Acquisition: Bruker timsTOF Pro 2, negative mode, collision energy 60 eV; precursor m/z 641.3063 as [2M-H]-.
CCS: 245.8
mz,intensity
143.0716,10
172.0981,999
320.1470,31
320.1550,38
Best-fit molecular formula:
C17H23NO5
Write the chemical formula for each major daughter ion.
172.0981 C8H14NO3-
Present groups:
carboxylic acid, amide, methoxy, benzene ring
Structure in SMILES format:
COc1ccccc1CC(=O)NCC(C(=O)O)C1CCOCC1
